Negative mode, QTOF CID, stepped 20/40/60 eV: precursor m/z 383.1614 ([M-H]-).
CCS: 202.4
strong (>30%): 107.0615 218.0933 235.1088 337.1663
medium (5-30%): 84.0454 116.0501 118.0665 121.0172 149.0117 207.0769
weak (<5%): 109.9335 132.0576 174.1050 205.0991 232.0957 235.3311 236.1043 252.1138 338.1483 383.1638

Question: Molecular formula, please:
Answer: C21H24N2O5
Question: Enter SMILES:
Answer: CCN(CC(=O)Nc1ccc2c(c1)OCCO2)C(=O)Cc1ccc(OC)cc1
